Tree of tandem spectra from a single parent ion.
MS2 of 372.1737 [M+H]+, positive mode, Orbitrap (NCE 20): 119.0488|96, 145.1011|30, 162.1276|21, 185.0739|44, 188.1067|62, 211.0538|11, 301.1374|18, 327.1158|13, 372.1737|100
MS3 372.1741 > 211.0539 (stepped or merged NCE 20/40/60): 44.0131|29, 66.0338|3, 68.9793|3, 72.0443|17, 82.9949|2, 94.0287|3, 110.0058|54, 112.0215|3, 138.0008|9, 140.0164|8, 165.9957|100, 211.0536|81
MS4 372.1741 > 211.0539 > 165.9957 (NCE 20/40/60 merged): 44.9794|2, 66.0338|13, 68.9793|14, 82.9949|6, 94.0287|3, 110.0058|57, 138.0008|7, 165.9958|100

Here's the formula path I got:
C20H26N3O2S+ -(C11H15N)-> C9H11N2O2S+ -(C2H7N)-> C7H4NO2S+
1. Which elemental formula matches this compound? C20H25N3O2S
2. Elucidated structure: O=C(NCC)c1cc(NC(=O)N2CCCC2c2cccc(C)c2)c(C)s1
